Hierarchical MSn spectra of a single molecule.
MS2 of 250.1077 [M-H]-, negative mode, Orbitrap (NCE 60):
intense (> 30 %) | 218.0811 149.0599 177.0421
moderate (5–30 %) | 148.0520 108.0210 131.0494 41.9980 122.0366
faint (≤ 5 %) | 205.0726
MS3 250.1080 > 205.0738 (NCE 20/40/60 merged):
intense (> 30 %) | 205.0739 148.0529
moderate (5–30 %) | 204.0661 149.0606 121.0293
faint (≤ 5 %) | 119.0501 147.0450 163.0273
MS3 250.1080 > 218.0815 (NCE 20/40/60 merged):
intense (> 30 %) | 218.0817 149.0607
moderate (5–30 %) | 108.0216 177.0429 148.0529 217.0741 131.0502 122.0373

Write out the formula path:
C13H16NO4- -(C2H5O)-> C11H11NO3-
C13H16NO4- -(CH4O)-> C12H12NO3-
Question: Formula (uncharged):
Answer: C13H17NO4
Question: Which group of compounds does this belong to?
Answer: Benzenoids > Benzene and substituted derivatives > Benzoic acids and derivatives
Question: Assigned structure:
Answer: C=CCc1cc(OC)c(O)c(C(=O)NCCO)c1
Question: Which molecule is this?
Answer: Alibendol
